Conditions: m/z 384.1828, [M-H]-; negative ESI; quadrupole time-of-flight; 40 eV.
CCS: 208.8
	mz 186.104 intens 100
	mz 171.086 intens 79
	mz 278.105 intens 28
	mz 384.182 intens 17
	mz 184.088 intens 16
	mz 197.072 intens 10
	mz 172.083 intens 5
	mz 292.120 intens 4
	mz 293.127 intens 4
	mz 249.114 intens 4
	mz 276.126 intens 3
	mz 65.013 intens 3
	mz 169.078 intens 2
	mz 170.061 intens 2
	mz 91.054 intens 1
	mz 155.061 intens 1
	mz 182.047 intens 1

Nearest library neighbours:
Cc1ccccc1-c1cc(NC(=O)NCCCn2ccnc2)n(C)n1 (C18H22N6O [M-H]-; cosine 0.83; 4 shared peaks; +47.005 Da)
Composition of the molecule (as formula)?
C23H23N5O
Main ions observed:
293.127 C16H15N5O-, 292.120 C16H14N5O-, 278.105 C15H12N5O-, 197.072 C12H9N2O-, 186.104 C11H12N3-, 184.088 C11H10N3-
Enter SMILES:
Cc1ccccc1-c1cc(NC(=O)c2cnn(Cc3ccccc3)c2C)n(C)n1
